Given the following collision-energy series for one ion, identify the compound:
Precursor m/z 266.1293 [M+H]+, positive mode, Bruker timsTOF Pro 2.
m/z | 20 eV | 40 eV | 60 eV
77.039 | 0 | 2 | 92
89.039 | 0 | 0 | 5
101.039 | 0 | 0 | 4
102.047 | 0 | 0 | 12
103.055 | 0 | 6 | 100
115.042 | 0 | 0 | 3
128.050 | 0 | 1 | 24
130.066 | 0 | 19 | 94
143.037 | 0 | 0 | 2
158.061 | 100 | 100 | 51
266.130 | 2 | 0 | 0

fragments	158.061 C10H8NO+; 130.066 C9H8N+; 128.050 C9H6N+; 77.039 C6H5+
formula	C16H15N3O
smiles	Cn1cc(C(=O)NCc2ccccn2)c2ccccc21
